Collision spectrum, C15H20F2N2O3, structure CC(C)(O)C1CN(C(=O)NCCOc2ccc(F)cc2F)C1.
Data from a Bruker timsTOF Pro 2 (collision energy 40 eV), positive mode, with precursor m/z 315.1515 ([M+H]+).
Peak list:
BEGIN PEAKS
[99.056,100]
[81.070,30]
[79.054,29]
[95.049,22]
[96.081,17]
[98.097,14]
[186.073,13]
[69.070,11]
END PEAKS
